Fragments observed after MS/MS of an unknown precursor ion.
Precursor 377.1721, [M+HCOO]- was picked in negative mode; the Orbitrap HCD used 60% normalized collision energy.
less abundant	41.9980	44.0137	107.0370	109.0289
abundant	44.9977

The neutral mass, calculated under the [M+HCOO]- assumption, is 377.1721 - 44.9982 = 332.1739 Da.
We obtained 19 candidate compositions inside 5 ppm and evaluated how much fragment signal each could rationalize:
C18H24N2O4 +0.9 ppm, 100%
C11H24N8O2S -1.2 ppm, 100%
C19H20N6 -3.2 ppm, 100%
C18H24N2O4 and C19H20N6 tie on the fragments. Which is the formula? C18H24N2O4 (+0.9 ppm, RDBE 8).
Working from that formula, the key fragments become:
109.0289 C6H5O2-, loss of C13H20N2O4
107.0370 C6H5NO-, loss of C13H20NO5
44.0137 CH2NO-, loss of C18H23NO5
41.9980 CNO-, loss of C18H25NO5; cyanate
Substructures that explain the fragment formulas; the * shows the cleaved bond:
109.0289 *CC(O)c1ccoc1
107.0370 *Nc1ccc(O*)cc1
Formula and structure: C18H24N2O4; CCCCOc1ccc(NC(=O)NCCC(O)c2ccoc2)cc1
